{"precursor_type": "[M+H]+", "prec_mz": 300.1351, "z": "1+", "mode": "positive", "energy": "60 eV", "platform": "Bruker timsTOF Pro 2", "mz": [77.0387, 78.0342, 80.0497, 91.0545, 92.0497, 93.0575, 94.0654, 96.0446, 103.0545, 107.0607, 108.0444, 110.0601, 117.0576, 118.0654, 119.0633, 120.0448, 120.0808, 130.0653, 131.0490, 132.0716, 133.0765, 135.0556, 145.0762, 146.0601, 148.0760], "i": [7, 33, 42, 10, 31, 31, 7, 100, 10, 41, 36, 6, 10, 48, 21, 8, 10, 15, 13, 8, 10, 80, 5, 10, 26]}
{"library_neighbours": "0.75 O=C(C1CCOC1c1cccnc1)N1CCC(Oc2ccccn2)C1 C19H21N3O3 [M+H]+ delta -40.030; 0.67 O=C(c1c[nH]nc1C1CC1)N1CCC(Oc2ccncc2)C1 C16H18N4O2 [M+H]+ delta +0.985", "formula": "C16H17N3O3", "fragments": "135.0556 C7H7N2O+, 118.0654 C8H8N+, 107.0607 C6H7N2+, 96.0446 C5H6NO+, 80.0497 C5H6N+", "groups": "amide; pyridine", "name": "N-[(2R,3S)-2-(pyridin-3-yl)oxolan-3-yl]-2-(pyridin-3-yloxy)acetamide", "smiles": "O=C(COc1cccnc1)NC1CCOC1c1cccnc1"}
